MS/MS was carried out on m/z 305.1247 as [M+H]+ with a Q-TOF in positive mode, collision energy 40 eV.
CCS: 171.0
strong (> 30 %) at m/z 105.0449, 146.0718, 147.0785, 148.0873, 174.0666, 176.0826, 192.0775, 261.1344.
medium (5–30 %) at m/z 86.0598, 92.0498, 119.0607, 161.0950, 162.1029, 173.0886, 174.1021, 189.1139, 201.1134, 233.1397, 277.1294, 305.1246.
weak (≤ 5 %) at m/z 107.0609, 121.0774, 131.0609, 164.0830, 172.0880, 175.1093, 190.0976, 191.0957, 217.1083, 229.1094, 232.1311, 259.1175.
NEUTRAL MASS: 304.1172
PRECURSOR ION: C14H17N4O4+
FRAGMENTS: 176.0826 C9H10N3O+; 148.0873 C8H10N3+; 146.0718 C8H8N3+
FORMULA: C14H16N4O4
RDBE: 9
GROUPS: carboxylic acid, amide, pyridine, morpholine, pyrazole
SMILES: Cc1cc(C(=O)N2CCOCC2C(=O)O)c2cnn(C)c2n1
NAME: 4-{1,6-dimethyl-1H-pyrazolo[3,4-b]pyridine-4-carbonyl}morpholine-3-carboxylic acid
